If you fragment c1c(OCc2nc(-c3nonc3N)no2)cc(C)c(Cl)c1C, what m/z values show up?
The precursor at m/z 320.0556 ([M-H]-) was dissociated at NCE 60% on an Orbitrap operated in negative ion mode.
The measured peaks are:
41.9980 10
107.0118 19
108.0196 7
109.0149 2
123.0067 13
155.0260 100
